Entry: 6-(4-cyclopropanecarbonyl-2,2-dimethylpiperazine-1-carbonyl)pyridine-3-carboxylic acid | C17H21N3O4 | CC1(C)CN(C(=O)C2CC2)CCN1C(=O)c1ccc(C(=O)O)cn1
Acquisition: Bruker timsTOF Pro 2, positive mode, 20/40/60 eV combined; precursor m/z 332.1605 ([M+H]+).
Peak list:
332.159 5 C17H22N3O4+
290.114 100 C14H16N3O4+
223.064 2
201.065 4 C11H9N2O2+
166.051 27
148.039 11 C8H6NO2+
137.042 4
120.045 9 C7H6NO+
110.061 6 C6H8NO+
99.044 2
96.008 5
93.036 8 C6H5O+
92.050 8 C6H6N+
82.066 6 C5H8N+
Ion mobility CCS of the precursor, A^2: 180.1
